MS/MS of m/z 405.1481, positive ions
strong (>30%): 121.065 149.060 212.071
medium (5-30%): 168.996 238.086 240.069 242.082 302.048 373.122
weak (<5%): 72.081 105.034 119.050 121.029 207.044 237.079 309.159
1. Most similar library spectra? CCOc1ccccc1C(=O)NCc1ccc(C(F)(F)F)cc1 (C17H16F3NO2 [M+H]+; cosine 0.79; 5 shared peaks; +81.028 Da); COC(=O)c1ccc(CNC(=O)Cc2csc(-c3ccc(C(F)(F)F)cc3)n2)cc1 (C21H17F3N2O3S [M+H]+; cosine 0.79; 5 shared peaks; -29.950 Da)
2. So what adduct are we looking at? [M+H]+
3. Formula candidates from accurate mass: C20H24N2O5S (+0.6 ppm), C14H26F2N2O7S (-5.1 ppm), C12H21ClN10O4 (-6.8 ppm); 159 CHNOPSFCl formulas within 10 ppm
4. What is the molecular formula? C20H24N2O5S
5. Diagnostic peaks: 105.034 = benzoyl
6. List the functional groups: ester; amide; methoxy; sulfonamide; benzene ring
7. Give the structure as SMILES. CCN(CC)S(=O)(=O)c1cccc(C(=O)NCc2ccc(C(=O)OC)cc2)c1
8. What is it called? methyl 4-({[3-(diethylsulfamoyl)phenyl]formamido}methyl)benzoate
9. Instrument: Bruker timsTOF Pro 2
10. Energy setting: 40 eV
11. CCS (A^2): 206.1
